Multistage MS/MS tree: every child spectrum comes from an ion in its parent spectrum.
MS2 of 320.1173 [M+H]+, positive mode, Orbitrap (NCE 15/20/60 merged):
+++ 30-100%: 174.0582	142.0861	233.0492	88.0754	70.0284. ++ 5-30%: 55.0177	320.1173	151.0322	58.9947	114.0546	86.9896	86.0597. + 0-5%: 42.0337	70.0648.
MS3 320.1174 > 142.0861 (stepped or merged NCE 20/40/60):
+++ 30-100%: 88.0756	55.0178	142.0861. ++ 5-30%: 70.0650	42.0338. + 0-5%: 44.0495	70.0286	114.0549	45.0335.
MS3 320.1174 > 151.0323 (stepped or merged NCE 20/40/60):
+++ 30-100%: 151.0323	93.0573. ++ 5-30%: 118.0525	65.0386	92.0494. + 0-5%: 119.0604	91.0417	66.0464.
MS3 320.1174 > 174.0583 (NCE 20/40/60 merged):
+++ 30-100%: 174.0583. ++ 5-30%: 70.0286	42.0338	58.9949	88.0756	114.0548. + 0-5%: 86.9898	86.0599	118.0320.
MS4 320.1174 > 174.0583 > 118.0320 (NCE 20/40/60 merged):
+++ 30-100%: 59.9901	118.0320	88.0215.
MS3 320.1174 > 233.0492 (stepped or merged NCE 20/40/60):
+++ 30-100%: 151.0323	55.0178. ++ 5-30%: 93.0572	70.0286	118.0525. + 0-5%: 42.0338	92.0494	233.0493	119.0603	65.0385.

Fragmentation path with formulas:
C14H18N5O2S+ -(C7H6N4S)-> C7H12NO2+
C14H18N5O2S+ -(C7H6N4)-> C7H12NO2S+ -(C3H4O)-> C4H8NOS+
C14H18N5O2S+ -(C4H9NO)-> C10H9N4OS+
Formula: C14H17N5O2S
Smiles: O=C(CCSc1nnnn1-c1ccccc1)N1CCOCC1
